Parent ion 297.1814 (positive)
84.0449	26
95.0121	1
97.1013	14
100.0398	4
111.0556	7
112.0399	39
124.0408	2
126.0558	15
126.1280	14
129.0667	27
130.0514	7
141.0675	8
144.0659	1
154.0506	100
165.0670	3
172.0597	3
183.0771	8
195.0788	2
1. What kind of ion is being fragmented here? [M+H]+
2. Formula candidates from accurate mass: C15H24N2O4 (+1.7 ppm), C16H25FN2S (+6.3 ppm), C12H28N2O4S (-9.6 ppm); 21 CHNOPSFCl formulas within 10 ppm
3. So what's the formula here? C15H24N2O4
4. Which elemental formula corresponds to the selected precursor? C15H25N2O4+
5. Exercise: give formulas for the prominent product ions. 154.0506 C7H8NO3+, 129.0667 C5H9N2O2+, 126.0558 C6H8NO2+, 112.0399 C5H6NO2+, 84.0449 C4H6NO+
6. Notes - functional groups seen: carboxylic acid; amide; lactam
7. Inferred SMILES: C1CCCC(N2CC(C(=O)NCCC(=O)O)CC2=O)CC1
8. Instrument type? Bruker timsTOF Pro 2
9. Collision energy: 40 eV
10. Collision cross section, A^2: 173.2
